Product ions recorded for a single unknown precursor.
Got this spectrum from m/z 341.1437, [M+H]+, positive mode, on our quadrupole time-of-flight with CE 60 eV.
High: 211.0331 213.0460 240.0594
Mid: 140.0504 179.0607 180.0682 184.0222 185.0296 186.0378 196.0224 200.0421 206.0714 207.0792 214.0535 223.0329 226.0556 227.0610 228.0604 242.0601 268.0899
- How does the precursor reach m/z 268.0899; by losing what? C3H7NO
- So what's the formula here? C18H20N4OS
- SMILES: CCNC(=O)CN(CC)c1ncnc2sc(-c3ccccc3)cc12
